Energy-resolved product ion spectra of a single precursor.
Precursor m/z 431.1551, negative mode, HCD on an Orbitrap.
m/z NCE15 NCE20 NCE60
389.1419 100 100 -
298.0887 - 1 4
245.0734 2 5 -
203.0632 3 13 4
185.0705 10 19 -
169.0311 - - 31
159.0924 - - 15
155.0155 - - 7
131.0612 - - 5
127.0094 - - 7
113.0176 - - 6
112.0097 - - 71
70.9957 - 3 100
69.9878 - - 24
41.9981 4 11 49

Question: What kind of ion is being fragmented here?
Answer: [M-H]-
Question: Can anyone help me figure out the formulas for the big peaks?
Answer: 169.0311 C6H7N3OS-, 159.0924 C10H11N2-, 112.0097 C4H4N2S-, 41.9981 CNO-
Question: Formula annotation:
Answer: C24H24N4O2S
Question: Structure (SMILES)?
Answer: c1(CN(C(C)=O)c2nc(C)c(C(=O)NCCc3c[nH]c4ccccc34)s2)ccccc1
